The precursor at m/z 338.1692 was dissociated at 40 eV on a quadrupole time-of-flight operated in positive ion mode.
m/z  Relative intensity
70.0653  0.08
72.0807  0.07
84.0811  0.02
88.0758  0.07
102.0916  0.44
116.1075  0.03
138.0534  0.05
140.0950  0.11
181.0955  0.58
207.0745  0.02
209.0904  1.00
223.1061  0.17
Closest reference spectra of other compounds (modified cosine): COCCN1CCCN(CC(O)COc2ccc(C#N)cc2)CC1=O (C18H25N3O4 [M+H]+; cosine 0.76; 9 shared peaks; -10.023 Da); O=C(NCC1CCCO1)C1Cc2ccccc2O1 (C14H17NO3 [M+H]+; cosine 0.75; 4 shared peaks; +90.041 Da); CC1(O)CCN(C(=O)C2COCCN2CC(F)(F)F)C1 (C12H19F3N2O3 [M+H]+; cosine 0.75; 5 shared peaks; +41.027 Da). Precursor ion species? [M+H]+. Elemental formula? C14H22F3N3O3. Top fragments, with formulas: 223.1061 C9H14F3N2O+, 209.0904 C8H12F3N2O+, 181.0955 C7H12F3N2+, 140.0950 C7H12N2O+, 102.0916 C5H12NO+. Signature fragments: 70.0653 = pyrrolinium (proline/pyrrolidine immonium). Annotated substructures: lactam, methoxy, tertiary amine, trifluoromethyl. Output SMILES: COCCN1CCCN(C2CCN(CC(F)(F)F)C2=O)CC1=O. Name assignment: 1-(2-methoxyethyl)-4-[2-oxo-1-(2,2,2-trifluoroethyl)pyrrolidin-3-yl]-1,4-diazepan-2-one.
